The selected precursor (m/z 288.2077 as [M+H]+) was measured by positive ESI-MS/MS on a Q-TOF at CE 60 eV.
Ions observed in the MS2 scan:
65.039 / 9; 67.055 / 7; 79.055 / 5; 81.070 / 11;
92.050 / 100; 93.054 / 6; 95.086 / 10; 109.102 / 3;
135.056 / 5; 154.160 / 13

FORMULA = C17H25N3O
GROUPS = urea; pyridine; piperidine
SMILES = O=C(NCc1ccccn1)N1CCC2(CCCCC2)CC1
NAME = N-[(pyridin-2-yl)methyl]-3-azaspiro[5.5]undecane-3-carboxamide
